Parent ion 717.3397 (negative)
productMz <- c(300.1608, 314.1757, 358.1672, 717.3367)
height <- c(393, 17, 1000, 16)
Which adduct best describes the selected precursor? [2M-H]-. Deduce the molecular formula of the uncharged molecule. C20H25NO5. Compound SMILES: c1c(OCC(=O)O)cccc1C(=O)N1CC2(CCOCC2)C2CCCC21. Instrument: Bruker timsTOF Pro 2. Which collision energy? 20/40/60 eV combined. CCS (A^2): 251.0.
